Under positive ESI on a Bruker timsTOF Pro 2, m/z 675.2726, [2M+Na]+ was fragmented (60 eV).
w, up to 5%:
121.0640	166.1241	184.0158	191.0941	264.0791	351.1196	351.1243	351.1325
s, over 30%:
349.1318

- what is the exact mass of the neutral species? 326.1413
- Suggest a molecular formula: C14H22N4O3S
- Give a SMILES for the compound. C=CCNC(=O)C1(NS(=O)(=O)c2cnn(C)c2)CCCCC1
